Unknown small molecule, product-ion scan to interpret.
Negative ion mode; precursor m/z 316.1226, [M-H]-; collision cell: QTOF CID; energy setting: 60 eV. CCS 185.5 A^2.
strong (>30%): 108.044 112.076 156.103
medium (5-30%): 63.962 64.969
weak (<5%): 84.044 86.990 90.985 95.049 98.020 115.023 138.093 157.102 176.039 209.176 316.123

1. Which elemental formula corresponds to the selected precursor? C14H22NO5S-
2. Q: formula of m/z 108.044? C6H6NO-
3. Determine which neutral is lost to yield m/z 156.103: C6H8O3S
4. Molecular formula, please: C14H23NO5S
5. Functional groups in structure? carboxylic acid, amide
6. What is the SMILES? CC1(NC(=O)C2CCS(=O)(=O)CC2)CCCCC1C(=O)O
7. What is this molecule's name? 2-(1,1-dioxo-1lambda6-thiane-4-amido)-2-methylcyclohexane-1-carboxylic acid
